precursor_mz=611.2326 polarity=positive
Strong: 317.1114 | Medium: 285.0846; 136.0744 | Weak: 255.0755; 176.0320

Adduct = [2M+Na]+
Neutral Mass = 294.1216
Formula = C14H18N2O5
Fragments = 317.1114 C14H18N2NaO5+; 285.0846 C13H14N2NaO4+; 136.0744 C6H11NNaO+
Smiles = COCC1(C(=O)O)CCCN1C(=O)c1ccc(OC)nc1
Name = 2-(methoxymethyl)-1-(6-methoxypyridine-3-carbonyl)pyrrolidine-2-carboxylic acid
Instrument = Bruker timsTOF Pro 2
Collision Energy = stepped 20/40/60 eV
Ccs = 240.1
